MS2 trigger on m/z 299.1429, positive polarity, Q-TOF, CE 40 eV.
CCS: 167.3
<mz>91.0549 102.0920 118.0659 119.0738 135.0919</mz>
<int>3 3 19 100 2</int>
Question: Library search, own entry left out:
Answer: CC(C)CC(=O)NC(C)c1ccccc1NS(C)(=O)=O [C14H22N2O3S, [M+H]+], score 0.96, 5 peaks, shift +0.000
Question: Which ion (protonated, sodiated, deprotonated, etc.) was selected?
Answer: [M+H]+
Question: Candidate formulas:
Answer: C14H20ClFN4 (-1.4 ppm), C14H22N2O3S (+1.7 ppm), C12H24FO5P (+3.6 ppm), C11H20F2N2O5 (+5.4 ppm); 32 CHNOPSFCl formulas within 10 ppm
Question: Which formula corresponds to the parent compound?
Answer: C14H22N2O3S
Question: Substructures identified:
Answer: amide, aniline nitrogen, sulfonamide, benzene ring
Question: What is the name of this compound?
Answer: N-[1-(2-methanesulfonamidophenyl)ethyl]-2-methylbutanamide
Question: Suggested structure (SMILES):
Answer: CCC(C)C(=O)NC(C)c1ccccc1NS(C)(=O)=O
